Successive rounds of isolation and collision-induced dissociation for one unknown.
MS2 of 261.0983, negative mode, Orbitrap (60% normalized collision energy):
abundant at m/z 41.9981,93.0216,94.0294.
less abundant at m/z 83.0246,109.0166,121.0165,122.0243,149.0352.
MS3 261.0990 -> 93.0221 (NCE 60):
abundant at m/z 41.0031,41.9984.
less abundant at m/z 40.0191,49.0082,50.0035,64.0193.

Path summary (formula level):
C12H13N4O3- -(C7H10N3O2)-> C5H3NO-
ADDUCT	[M-H]-
FORMULA	C12H14N4O3
SMILES	O=C(c1ccc(=O)[nH]c1)N1CCN2C(=O)NCC2C1
